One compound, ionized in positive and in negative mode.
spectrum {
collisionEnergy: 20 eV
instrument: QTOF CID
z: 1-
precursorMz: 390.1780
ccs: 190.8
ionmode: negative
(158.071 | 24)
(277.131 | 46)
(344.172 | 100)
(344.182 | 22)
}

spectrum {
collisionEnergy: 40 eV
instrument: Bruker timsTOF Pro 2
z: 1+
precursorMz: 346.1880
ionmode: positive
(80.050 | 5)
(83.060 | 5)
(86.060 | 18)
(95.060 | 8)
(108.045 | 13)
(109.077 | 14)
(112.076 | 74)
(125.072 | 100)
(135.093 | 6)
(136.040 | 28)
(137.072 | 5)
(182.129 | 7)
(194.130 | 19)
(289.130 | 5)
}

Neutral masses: 345.1798 from 390.1780 as [M+HCOO]-, 345.1807 from 346.1880 as [M+H]+.
Based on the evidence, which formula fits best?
C17H23N5O3
For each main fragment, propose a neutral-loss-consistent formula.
from the [M+HCOO]- precursor, 344.172 C17H22N5O3-; 277.131 C13H17N4O3-; 158.071 C9H8N3-
Translate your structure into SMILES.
CN1CCOC(CNC(=O)c2conc2C2CC2)C1c1ccnn1C
